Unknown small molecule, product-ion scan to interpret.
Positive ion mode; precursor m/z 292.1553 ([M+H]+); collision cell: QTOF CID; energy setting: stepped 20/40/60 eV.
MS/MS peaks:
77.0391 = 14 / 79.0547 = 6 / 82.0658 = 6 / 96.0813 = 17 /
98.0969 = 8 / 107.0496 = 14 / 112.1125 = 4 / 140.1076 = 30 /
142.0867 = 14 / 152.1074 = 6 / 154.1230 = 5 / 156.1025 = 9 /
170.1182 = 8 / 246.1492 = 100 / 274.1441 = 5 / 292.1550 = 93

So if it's [M+H]+, the molecule itself is 292.1553 - 1.0073 = 291.1480 Da.
A 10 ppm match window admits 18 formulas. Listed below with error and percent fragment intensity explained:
C16H21NO4 +3.3 ppm, 100%
C10H22N5O3P +6.9 ppm, 100%
C9H18FN7O3 +8.6 ppm, 100%
C11H19F2N5O2 -9.1 ppm, 98%
Parsimony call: C16H21NO4 (+3.3 ppm, RDBE 7) beats C10H22N5O3P, which covers the fragments equally but needs more heteroatom kinds.
Fragment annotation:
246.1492 C15H20NO2+, loss of formic acid (or H2O + CO) (CH2O2)
140.1076 C8H14NO+, loss of C8H8O3
107.0496 C7H7O+, loss of C9H15NO3
96.0813 C6H10N+, loss of C10H12O4
77.0391 C6H5+, loss of C10H17NO4; phenyl
The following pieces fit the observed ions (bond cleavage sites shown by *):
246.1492 *CC1CCCN(C(=O)COc2ccccc2)CC1
107.0496 *COc1ccccc1
96.0813 *C1CCCN(*)CC1
77.0391 *c1ccccc1
The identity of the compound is O=C(O)CC1CCCN(C(=O)COc2ccccc2)CC1, formula C16H21NO4.
